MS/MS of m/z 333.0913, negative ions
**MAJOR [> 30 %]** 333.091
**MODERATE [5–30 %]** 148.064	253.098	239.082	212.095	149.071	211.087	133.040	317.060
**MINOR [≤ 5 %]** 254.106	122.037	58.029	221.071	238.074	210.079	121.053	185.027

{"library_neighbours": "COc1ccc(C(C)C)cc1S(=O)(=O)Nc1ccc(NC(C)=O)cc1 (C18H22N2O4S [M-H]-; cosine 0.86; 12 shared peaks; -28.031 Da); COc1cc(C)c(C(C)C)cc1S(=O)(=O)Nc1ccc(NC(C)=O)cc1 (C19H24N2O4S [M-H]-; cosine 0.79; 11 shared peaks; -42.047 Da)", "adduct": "[M-H]-", "candidate_formulas": "C19H15ClN4 (+0.2 ppm), C16H18N2O4S (-0.5 ppm), C15H20ClFO5 (+0.7 ppm), C8H18Cl2F2N8 (-4.1 ppm); 46 CHNOPSFCl formulas within 5 ppm", "formula": "C16H18N2O4S", "precursor_ion": "C16H17N2O4S-", "groups": "amide, methoxy, aniline nitrogen, sulfonamide, benzene ring", "smiles": "COc1ccc(C)cc1S(=O)(=O)Nc1ccc(NC(C)=O)cc1", "name": "N-(4-{[(2-methoxy-5-methylphenyl)sulfonyl]amino}phenyl)acetamide", "instrument": "Orbitrap ID-X", "collision_energy": "stepped or merged NCE 20/45/60"}
